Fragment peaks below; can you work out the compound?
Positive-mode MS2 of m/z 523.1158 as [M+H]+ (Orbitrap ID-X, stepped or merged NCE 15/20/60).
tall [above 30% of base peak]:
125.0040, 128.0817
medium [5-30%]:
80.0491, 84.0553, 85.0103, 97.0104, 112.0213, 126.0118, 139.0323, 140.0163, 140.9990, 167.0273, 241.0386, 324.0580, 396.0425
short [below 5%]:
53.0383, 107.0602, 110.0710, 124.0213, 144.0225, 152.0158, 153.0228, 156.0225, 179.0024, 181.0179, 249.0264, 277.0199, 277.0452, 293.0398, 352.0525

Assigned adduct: [M+H]+. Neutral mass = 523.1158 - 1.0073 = 522.1085 Da.
Candidate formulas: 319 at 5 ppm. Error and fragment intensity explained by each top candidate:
C25H17F3N6O2S -0.1 ppm, 99%
C20H23N6O7PS -0.3 ppm, 94%
C16H19F4N10O2PS -0.3 ppm, 95%
C17H19ClF4N10OS -0.7 ppm, 95%
C19H22N8O6S2 -3.5 ppm, 98%
Equal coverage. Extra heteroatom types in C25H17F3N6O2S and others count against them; C19H22N8O6S2 stands (-3.5 ppm, RDBE 13).
Major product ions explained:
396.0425 C14H14N5O5S2+, loss of C5H9N3O
324.0580 C12H14N5O2S2+, loss of C7H9N3O4
167.0273 C7H7N2OS+, loss of C12H16N6O5S
128.0817 C5H10N3O+, loss of C14H13N5O5S2
126.0118 C4H4N3S+, loss of C15H19N5O6S
125.0040 C4H3N3S+, loss of C15H20N5O6S
112.0213 C5H6NS+, loss of C14H17N7O6S
These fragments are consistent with cefoselisum, C19H22N8O6S2 (CON=C(C(=O)NC1C(=O)N2C(C(=O)O)=C(Cn3ccc(=N)n3CCO)CSC12)c1csc(N)n1).
Class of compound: Organoheterocyclic compounds > Lactams > Beta lactams
